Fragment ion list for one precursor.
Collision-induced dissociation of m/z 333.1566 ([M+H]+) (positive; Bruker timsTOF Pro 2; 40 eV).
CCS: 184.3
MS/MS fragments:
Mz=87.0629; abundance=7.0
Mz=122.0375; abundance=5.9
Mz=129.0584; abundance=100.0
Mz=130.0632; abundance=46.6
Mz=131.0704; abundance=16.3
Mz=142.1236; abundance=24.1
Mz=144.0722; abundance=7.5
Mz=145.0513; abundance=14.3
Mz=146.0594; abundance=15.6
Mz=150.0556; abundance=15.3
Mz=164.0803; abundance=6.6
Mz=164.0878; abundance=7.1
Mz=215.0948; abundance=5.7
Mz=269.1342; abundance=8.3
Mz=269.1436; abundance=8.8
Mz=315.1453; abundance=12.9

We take [M+H]+, so the intact neutral weighs 333.1566 - 1.0073 = 332.1493 Da.
Accurate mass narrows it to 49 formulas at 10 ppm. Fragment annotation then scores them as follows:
C13H21FN4O5 -0.8 ppm, 83%
C14H25N2O5P -2.4 ppm, 85%
C16H20N4O4 +2.6 ppm, 90%
C10H21N8O3P +5.7 ppm, 88%
C11H20F4N4O3 +6.5 ppm, 81%
C16H20N4O4 accounts for the largest share of fragment intensity and is selected (+2.6 ppm, RDBE 9).
Identify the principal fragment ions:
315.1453 C16H19N4O3+, loss of water (H2O)
215.0948 C11H11N4O+, loss of C5H10O3
150.0556 C8H8NO2+, loss of C8H13N3O2
145.0513 C7H5N4+, loss of C9H16O4
Candidate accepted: CCCC(C(=O)O)n1ccc(NC(=O)c2noc3c2CCCC3)n1, C16H20N4O4.
Record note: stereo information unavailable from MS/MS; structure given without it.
